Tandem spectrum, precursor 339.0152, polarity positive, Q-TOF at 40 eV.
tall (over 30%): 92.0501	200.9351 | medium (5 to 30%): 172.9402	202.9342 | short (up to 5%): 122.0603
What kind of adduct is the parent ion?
[M+H]+
Assigned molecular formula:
C14H12BrFN2O2
Structure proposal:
COc1ccc(C)nc1NC(=O)c1cc(F)ccc1Br
Annotated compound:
2-bromo-5-fluoro-N-(3-methoxy-6-methylpyridin-2-yl)benzamide
